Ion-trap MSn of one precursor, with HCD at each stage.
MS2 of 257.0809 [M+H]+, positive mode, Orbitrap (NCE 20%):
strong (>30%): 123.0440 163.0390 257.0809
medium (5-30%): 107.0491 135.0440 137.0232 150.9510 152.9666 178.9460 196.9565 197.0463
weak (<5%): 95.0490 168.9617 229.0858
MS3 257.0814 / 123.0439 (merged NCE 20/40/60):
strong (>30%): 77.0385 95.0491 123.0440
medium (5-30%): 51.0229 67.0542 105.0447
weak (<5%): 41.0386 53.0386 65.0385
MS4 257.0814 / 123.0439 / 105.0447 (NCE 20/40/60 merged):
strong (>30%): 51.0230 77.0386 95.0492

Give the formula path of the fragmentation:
C15H13O4+, minus C8H6O2 gives C7H7O2+
Formula	C15H12O4
Smiles	O=C1c2ccc(O)cc2OCC1c1ccc(O)cc1
Name	s-dihydrodaidzein
